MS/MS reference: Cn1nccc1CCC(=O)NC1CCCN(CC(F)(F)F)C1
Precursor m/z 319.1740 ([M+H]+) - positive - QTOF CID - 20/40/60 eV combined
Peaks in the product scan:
intense [above 30% of base peak]: 95.0608 [C5H7N2+] 166.0841 [C7H11F3N+] 319.1747 [C14H22F3N4O+]. moderate [5-30%]: 110.0216 [C3H3F3N+] 112.0373 [C3H5F3N+] 138.0528 [C5H7F3N+] 220.1449 [C12H18N3O+]. faint [below 5%]: 83.0108 [C2H2F3+] 92.0311 [C3H4F2N+] 109.0767 124.0373 [C4H5F3N+] 137.0711 [C7H9N2O+].
Ion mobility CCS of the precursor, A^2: 167.5
